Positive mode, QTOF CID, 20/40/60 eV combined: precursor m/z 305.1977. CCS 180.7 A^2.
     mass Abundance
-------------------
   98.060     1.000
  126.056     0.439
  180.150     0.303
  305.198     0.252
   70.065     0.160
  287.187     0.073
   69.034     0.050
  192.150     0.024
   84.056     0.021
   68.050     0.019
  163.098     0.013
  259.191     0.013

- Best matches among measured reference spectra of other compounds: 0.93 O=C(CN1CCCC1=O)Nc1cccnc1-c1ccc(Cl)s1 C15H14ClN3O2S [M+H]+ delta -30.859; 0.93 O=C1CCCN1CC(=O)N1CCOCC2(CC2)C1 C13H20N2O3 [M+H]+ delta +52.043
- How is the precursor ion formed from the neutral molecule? [M+H]+
- Candidate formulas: C16H24N4O2 (+1.6 ppm), C9H21FN10O (+6.7 ppm), C13H28N4O2S (-9.4 ppm); 12 CHNOPSFCl formulas within 10 ppm
- What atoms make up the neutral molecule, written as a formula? C16H24N4O2
- Write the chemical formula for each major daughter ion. 180.150 C10H18N3+; 126.056 C6H8NO2+; 98.060 C5H8NO+
- Enter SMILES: O=C(CN1CCCC1=O)Nc1cc(C2CCCCCC2)[nH]n1
